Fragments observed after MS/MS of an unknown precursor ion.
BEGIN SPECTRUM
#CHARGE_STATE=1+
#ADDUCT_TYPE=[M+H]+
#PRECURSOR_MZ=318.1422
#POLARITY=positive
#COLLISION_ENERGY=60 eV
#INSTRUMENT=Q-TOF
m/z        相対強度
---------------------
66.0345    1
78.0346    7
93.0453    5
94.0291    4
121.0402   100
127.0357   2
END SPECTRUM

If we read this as [M+H]+, the neutral should be 318.1422 - 1.0073 = 317.1349 Da.
Taking C17H17F2N3O from the 38 candidates at 10 ppm (+3.0 ppm error, RDBE 10).
Peak-by-peak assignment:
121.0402 C6H5N2O+, loss of C11H13F2N
94.0291 C5H4NO+, loss of C12H14F2N2
93.0453 C5H5N2+, loss of C12H13F2NO
Here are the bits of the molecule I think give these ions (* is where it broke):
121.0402 *C(=O)Nc1cccnc1
93.0453 *Nc1cccnc1
Final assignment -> 4-(3,4-difluorophenyl)-N-(pyridin-3-yl)piperidine-1-carboxamide, C17H17F2N3O, O=C(Nc1cccnc1)N1CCC(c2ccc(F)c(F)c2)CC1
